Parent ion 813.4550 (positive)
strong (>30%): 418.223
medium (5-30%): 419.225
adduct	[2M+Na]+
formula	C22H29N5O2
instrument	Bruker timsTOF Pro 2
collision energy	40 eV
ccs	284.8
